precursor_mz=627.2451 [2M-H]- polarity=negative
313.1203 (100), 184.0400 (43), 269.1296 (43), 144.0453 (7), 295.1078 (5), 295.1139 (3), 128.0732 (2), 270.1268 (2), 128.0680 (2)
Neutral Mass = 314.1267
Formula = C17H18N2O4
Smiles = O=C(O)C1CCCCN1C(=O)Cn1ccc(=O)c2ccccc21
Instrument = Bruker timsTOF Pro 2
Collision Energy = 40 eV
Ccs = 247.8
